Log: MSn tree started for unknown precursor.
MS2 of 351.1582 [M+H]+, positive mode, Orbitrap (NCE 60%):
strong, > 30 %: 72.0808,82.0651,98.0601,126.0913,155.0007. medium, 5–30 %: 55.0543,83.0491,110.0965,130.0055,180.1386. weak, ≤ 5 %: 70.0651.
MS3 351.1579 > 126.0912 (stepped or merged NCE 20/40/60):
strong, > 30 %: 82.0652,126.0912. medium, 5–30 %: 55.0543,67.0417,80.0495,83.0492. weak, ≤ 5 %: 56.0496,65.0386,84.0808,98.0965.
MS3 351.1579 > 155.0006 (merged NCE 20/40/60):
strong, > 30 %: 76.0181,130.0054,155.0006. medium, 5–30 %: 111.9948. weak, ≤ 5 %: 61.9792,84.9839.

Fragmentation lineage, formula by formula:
C17H24ClN4O2+ -(C10H12ClN3O)-> C7H12NO+
C17H24ClN4O2+ -(C11H20N2O)-> C6H4ClN2O+
{"formula": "C17H23ClN4O2", "smiles": "O=C(CC1CCN(C(=O)Nc2cc(Cl)ccn2)CC1)N1CCCC1"}
